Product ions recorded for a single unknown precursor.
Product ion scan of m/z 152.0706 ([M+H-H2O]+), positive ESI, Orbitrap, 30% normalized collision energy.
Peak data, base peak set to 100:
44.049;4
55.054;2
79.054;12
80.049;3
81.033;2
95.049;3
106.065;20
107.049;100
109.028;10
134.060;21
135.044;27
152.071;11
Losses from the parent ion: H3N (ammonia) to 135.044; H2O (water) to 134.060. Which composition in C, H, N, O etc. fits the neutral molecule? C8H11NO3. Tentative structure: NCC(O)c1ccc(O)c(O)c1. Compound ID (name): norepinephrine.
